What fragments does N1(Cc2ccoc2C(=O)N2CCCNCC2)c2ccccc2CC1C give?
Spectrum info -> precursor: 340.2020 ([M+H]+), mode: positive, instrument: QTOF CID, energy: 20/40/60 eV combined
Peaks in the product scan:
97.077; 17 / 98.084; 15 / 109.029; 20 / 118.066; 7 / 132.082; 4 / 152.072; 6 / 179.119; 3 / 207.114; 20 / 212.108; 4 / 240.103; 17 / 340.203; 100
Collision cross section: 179.2
